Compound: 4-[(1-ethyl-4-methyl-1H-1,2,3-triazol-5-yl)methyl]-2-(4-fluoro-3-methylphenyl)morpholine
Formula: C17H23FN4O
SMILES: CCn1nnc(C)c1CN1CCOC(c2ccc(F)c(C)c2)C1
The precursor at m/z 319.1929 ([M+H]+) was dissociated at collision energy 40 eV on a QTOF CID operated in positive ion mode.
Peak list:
- high [above 30% of base peak]: 112.0876 [C5H10N3+]; 123.0613 [C8H8F+]; 137.0769 [C9H10F+]; 178.1036 [C11H13FN+]; 208.1141 [C12H15FNO+]
- mid [5-30%]: 84.0563 [C3H6N3+]; 96.0567; 115.0549; 117.0707; 124.0876; 135.0568; 146.0532 [C10H7F+]; 148.0570 [C9H7FN+]; 149.0722; 150.0728 [C9H9FN+]; 161.0769 [C11H10F+]; 163.0807 [C10H10FN+]
- low [below 5%]: 109.0456 [C7H6F+]; 151.0922 [C10H12F+]; 162.0731 [C10H9FN+]
